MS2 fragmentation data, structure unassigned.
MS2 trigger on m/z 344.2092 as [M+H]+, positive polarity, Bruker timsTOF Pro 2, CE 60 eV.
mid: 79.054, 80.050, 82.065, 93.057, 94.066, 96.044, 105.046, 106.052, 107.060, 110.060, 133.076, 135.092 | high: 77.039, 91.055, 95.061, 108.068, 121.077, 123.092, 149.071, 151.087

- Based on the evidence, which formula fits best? C18H25N5O2
- Give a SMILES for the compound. CCc1nnc(C)cc1C(=O)N1CC(COC)C(c2cnn(C)c2)C1
- Compound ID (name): 3-ethyl-4-[(3S,4R)-3-(methoxymethyl)-4-(1-methyl-1H-pyrazol-4-yl)pyrrolidine-1-carbonyl]-6-methylpyridazine
